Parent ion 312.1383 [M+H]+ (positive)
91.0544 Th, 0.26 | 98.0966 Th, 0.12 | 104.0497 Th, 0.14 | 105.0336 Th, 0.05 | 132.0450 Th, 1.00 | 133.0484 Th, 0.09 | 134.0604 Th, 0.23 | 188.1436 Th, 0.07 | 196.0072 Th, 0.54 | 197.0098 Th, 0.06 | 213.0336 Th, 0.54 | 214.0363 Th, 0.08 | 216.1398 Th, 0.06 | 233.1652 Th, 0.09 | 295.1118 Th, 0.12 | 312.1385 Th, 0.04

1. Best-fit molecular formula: C14H21N3O3S
2. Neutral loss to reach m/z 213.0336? C6H13N
3. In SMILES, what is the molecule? CC1CCCCN1C(=O)c1ccc(CNS(N)(=O)=O)cc1
4. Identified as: N-{[4-(2-methylpiperidine-1-carbonyl)phenyl]methyl}aminosulfonamide
5. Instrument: Bruker timsTOF Pro 2
6. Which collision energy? 40 eV
7. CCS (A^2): 175.3
